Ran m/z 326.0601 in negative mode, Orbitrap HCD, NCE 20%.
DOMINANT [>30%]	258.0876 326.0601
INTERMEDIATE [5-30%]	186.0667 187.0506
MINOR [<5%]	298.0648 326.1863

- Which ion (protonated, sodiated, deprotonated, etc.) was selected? [M-H]-
- Neutral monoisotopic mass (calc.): 327.0678
- Formula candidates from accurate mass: C19H9F4N (+0.8 ppm), C7H17Cl2F2N5O3 (-0.8 ppm), C16H13N3O3S (-1.2 ppm), C9H10FN9O2S (+3.5 ppm), C7H13F4N3O7 (-4.8 ppm); 41 CHNOPSFCl formulas within 5 ppm
- What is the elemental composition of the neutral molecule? C16H13N3O3S
- MS2 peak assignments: 298.0648 C15H12N3O2S-, 187.0506 C10H7N2O2-, 186.0667 C10H8N3O-
- Parent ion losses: CO (carbon monoxide) to 298.0648
- Functional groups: amide, benzene ring, thiophene, pyrazole
- Inferred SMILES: O=C(NCc1ccsc1)c1cc(-c2ccc3c(c2)OCO3)n[nH]1
